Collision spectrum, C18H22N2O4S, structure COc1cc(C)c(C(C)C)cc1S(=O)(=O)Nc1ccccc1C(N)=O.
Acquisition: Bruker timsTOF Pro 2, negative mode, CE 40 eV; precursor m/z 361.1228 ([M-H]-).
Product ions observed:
117.0460 (9) [C7H5N2-] 132.0326 (8) 224.1085 (16) 227.0748 (7) [C11H15O3S-] 238.1235 (100) 239.1306 (57) 263.1195 (9) 264.1270 (8) 281.1298 (17) 282.1370 (15) 288.0698 (12) [C15H14NO3S-] 318.1160 (42) [C17H20NO3S-] 329.0960 (8) [C17H17N2O3S-] 331.0751 (20) [C16H15N2O4S-] 343.1115 (37) [C18H19N2O3S-] 361.1215 (72) [C18H21N2O4S-]
Ion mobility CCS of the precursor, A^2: 183.9
